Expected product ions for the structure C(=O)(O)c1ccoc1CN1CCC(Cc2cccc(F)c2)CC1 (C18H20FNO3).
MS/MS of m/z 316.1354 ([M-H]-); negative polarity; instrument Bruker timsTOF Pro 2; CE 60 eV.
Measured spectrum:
79.0193 <100>(C5H3O-)  80.0269 <4>(C5H4O-)  89.0396 <4>(C7H5-)  109.0459 <60>(C7H6F-)  133.0464 <11>(C9H6F-)  135.0612 <72>(C9H8F-)  142.0692 <2>
Ion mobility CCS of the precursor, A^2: 182.6
